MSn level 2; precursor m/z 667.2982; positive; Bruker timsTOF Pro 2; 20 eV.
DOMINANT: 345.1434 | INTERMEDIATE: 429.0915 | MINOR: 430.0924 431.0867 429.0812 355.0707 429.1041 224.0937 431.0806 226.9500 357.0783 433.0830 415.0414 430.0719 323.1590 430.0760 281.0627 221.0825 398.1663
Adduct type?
[2M+Na]+
What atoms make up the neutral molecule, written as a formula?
C17H18N6O
Which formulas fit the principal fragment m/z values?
345.1434 C17H18N6NaO+
What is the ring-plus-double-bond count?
12
Moieties:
amide, benzene ring, piperidine, pyrazole
Propose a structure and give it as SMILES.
O=C(c1ccnn1-c1ccccc1)N1CCCC(c2nnc[nH]2)C1
